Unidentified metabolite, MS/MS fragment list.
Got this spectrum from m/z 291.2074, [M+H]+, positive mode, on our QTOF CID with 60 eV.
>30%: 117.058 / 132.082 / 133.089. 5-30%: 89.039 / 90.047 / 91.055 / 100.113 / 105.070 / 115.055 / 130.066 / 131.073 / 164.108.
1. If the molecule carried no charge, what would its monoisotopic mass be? 290.1994
2. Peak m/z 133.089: C9H11N+
3. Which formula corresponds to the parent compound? C17H26N2O2
4. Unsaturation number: 6
5. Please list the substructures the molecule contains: amide, methoxy, aniline nitrogen, benzene ring, piperidine
6. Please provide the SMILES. COCc1cccc(NC(C)C(=O)N2CCC(C)CC2)c1
